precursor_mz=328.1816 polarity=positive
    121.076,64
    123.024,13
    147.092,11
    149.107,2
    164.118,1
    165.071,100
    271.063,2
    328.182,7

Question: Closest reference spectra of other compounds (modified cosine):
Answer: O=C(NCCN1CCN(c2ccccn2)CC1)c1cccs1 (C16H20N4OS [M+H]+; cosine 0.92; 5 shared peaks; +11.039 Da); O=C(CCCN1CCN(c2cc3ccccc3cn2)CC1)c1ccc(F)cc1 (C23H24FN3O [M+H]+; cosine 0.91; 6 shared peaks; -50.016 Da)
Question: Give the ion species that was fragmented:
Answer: [M+H]+
Question: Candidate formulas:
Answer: C12H30N3O3PS (-0.7 ppm), C19H22FN3O (-1.1 ppm), C13H30ClN3O2S (-1.2 ppm), C14H22F5N3 (+2.9 ppm); 15 CHNOPSFCl formulas within 5 ppm
Question: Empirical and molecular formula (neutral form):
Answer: C19H22FN3O
Question: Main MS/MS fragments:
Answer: 165.071 C10H10FO+, 147.092 C9H11N2+, 123.024 C7H4FO+, 121.076 C7H9N2+
Question: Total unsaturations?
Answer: 10
Question: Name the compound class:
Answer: Organic oxygen compounds > Organooxygen compounds > Carbonyl compounds
Question: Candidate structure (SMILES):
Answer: C1CN(c2ccccn2)CCN1CCCC(=O)c1ccc(F)cc1
Question: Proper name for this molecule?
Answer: Azaperone
Question: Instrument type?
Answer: Orbitrap ID-X
Question: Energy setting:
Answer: NCE 30
